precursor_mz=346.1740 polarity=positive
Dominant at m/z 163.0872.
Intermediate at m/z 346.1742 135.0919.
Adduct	[M+H]+
Candidate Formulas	C17H26F2NO2P (-0.6 ppm), C16H22F3N3O2 (+0.9 ppm), C11H23ClF3N7 (+3.4 ppm), C12H18F3N9 (+8.7 ppm); 46 CHNOPSFCl formulas within 10 ppm
Formula	C16H22F3N3O2
Fragments	135.0919 C8H11N2+
Groups	methoxy, urea, pyridine, piperidine, trifluoromethyl
Smiles	C1CC(OC)(C(F)(F)F)CCN1C(=O)Nc1c(C)cc(C)nc1C
Instrument	Bruker timsTOF Pro 2
Collision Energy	stepped 20/40/60 eV
Ccs	180.9
